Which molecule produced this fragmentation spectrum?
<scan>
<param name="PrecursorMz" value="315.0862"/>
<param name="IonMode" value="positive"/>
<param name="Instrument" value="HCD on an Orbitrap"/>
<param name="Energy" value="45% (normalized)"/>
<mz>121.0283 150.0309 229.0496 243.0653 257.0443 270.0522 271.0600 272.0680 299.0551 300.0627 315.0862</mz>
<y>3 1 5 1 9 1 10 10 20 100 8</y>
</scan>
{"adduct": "[M+H]+", "neutral_mass": "314.0790", "precursor_ion": "C17H15O6+", "fragments": "300.0627 C16H12O6+; 299.0551 C16H11O6+; 272.0680 C15H12O5+; 271.0600 C15H11O5+; 257.0443 C14H9O5+", "formula": "C17H14O6", "groups": "phenol, methoxy, benzene ring", "name": "Kumatakenin", "smiles": "COc1cc(O)c2c(=O)c(OC)c(-c3ccc(O)cc3)oc2c1", "reported_from": "Glycyrrhiza glabra, Chiliadenus iphionoides and others"}
